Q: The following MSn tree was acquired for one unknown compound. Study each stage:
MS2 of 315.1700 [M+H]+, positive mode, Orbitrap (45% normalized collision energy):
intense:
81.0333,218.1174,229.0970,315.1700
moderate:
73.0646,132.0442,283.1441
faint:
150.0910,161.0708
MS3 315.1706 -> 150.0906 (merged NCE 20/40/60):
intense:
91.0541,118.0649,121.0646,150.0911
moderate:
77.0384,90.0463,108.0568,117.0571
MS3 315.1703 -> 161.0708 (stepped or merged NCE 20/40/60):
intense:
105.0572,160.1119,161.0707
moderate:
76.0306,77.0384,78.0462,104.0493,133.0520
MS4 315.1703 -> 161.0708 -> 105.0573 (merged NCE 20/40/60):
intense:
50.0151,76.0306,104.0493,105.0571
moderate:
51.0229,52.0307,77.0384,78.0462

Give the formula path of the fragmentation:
C18H23N2O3+ -(C9H14O2)-> C9H9N2O+ -(C2H2NO)-> C7H7N+
Question: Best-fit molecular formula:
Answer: C18H22N2O3
Question: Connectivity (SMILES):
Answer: COC1CCN(c2ccc(C(=O)NCc3ccco3)cc2)CC1
